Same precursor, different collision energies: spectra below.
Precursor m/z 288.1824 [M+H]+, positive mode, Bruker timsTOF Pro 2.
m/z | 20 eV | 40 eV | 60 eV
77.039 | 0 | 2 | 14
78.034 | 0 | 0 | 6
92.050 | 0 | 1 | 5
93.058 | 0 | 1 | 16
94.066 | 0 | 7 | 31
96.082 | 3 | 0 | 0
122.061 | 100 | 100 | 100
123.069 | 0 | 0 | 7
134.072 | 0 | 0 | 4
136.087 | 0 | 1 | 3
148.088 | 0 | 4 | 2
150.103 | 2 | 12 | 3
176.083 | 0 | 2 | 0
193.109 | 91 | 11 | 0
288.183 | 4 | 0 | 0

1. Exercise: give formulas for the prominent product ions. 193.109 C9H13N4O+, 150.103 C8H12N3+, 122.061 C7H8NO+, 94.066 C6H8N+, 93.058 C6H7N+, 77.039 C6H5+
2. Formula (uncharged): C15H21N5O
3. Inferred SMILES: Cc1nc(C2CCCCN2C(=O)c2c(C)ccn2C)n[nH]1
